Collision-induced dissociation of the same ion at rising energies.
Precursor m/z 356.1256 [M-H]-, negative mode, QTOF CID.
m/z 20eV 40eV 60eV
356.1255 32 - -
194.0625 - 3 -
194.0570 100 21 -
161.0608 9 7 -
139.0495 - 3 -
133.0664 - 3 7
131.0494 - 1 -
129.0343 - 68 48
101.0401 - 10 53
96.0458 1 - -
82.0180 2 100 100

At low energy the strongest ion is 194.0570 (C8H8N3O3-), but at high energy 82.0180 (C3H2N2O-) outgrows it.
FRAGMENTS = 194.0570 C8H8N3O3-; 129.0343 C9H5O-; 101.0401 C8H5-; 82.0180 C3H2N2O-
FORMULA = C18H19N3O5
SMILES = COCc1c(C(=O)NC2COCC2Oc2cn[nH]c2)oc2ccccc12
